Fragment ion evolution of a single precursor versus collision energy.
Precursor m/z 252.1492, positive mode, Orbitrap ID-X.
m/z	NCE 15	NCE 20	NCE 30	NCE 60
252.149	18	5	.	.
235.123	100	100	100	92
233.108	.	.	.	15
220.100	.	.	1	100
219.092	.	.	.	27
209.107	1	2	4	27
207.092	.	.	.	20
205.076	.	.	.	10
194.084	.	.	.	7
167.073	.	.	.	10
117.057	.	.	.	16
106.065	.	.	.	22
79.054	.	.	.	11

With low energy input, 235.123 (C16H15N2+) is the prominent product ion; with high energy input, 220.100 (C15H12N2+) is.
Q: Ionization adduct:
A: [M+H]+
Q: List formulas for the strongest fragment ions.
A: 235.123 C16H15N2+; 220.100 C15H12N2+; 219.092 C15H11N2+; 209.107 C14H13N2+; 207.092 C14H11N2+; 205.076 C14H9N2+; 79.054 C6H7+
Q: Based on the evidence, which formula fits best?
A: C16H17N3
Q: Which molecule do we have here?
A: (R)-1-(7-METHYL-1-PHENYL-1H-BENZO[D]IMIDAZOL-2-YL)ETHANAMINE
Q: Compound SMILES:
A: c12cccc(C)c1n(-c1ccccc1)c(C(C)N)n2
